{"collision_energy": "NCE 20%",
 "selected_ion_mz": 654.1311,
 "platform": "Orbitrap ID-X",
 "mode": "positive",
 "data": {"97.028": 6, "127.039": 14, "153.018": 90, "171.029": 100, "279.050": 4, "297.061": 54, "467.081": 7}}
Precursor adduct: [M+NH4]+. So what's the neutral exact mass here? 636.0963. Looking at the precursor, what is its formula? C27H28NO18+. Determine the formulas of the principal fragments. 297.061 C13H13O8+; 171.029 C7H7O5+; 153.018 C7H5O4+. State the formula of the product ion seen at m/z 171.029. C7H7O5+. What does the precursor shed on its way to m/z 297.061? C14H15NO10. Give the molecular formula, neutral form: C27H24O18. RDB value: 16. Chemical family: Tannins. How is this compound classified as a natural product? Shikimates and Phenylpropanoids / Phenolic acids (C6-C1). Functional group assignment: ester, phenol, alcohol, benzene ring. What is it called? 1,3,6-Tris-o-(3,4,5-trihydroxybenzoyl)hexopyranose. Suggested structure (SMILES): O=C(OCC1OC(OC(=O)c2cc(O)c(O)c(O)c2)C(O)C(OC(=O)c2cc(O)c(O)c(O)c2)C1O)c1cc(O)c(O)c(O)c1. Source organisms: Euphorbia lunulata, Euphorbia fischeriana, Euphorbia fischeri.
